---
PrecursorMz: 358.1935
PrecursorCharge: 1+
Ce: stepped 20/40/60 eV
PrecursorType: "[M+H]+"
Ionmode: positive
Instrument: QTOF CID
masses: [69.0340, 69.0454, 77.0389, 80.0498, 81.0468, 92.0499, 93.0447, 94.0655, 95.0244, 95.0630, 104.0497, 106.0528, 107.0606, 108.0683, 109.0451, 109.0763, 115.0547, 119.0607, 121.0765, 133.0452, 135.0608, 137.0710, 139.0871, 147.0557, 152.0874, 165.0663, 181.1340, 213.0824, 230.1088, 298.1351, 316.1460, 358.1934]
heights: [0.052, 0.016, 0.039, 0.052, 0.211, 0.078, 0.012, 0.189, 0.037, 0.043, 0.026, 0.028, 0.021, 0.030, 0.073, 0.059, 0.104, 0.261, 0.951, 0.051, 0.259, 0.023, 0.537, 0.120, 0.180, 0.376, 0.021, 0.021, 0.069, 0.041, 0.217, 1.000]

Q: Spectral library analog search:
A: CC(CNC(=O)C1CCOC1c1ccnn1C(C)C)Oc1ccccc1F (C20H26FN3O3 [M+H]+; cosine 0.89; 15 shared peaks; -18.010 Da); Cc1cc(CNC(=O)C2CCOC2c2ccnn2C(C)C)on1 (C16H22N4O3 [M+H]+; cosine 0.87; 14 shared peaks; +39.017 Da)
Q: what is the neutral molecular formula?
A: C20H24FN3O2
Q: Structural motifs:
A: amide; benzene ring; pyrazole; aryl fluoride
Q: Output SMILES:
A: CC(C)n1nccc1C1OCCC1C(=O)NC1CC1c1ccccc1F
